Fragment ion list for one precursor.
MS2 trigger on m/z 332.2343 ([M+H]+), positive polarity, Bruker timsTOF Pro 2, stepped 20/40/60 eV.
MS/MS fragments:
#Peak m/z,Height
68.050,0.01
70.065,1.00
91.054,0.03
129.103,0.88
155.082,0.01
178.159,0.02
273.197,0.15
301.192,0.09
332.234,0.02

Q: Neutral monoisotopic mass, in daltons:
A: 331.2260
Q: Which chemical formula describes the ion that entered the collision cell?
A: C19H30N3O2+
Q: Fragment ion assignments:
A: 301.192 C18H25N2O2+, 273.197 C17H25N2O+, 129.103 C6H13N2O+, 70.065 C4H8N+
Q: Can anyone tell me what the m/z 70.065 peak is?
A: C4H8N+
Q: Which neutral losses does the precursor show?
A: CH5N (methylamine) to 301.192
Q: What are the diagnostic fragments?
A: 91.054 = benzyl/tropylium; 70.065 = pyrrolinium (proline/pyrrolidine immonium)
Q: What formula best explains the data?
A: C19H29N3O2
Q: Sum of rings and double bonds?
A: 7
Q: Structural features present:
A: amide, urea, benzene ring, pyrrolidine
Q: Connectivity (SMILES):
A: CNC(=O)C1CCCN1C(=O)NCC(Cc1ccccc1)C(C)C
